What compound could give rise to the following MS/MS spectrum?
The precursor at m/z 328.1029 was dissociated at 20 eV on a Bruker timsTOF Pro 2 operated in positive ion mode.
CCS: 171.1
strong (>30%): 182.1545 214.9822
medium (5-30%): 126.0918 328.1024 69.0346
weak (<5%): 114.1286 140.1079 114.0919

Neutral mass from [M+H]+: 328.1029 - 1.0073 = 327.0956 Da.
The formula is C14H22BrN3O (+3.1 ppm, RDBE 5).
Top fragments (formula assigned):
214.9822 C7H8BrN2O+, loss of C7H15N
182.1545 C11H20NO+, loss of C3H3BrN2
126.0918 C7H12NO+, loss of C7H11BrN2
114.1286 C7H16N+, loss of C7H7BrN2O
69.0346 C4H5O+, loss of C10H18BrN3
Annotated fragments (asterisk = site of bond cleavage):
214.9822 *C(=O)CC(C)n1cc(Br)cn1
182.1545 *C(C)CC(=O)N(CC)CCC1CC1
114.1286 *N(CC)CCC1CC1
69.0346 *C(=O)CC(*)C
Annotation: CCN(CCC1CC1)C(=O)CC(C)n1cc(Br)cn1, C14H22BrN3O
